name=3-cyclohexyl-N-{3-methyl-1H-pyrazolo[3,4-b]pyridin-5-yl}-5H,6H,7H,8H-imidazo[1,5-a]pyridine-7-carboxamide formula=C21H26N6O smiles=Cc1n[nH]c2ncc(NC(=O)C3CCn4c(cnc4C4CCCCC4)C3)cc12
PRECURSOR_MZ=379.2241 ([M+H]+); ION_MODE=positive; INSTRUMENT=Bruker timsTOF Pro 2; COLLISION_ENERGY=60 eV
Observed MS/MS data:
large: 94.0659,121.0771,163.1239,203.1550
medium: 77.0393,81.0454,104.0503,120.0579,135.0928,147.0677,147.0936,149.0802,149.1081,161.1081,164.1310,175.0624,175.1240,231.1499,297.1469,379.2252
Collision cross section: 203.6
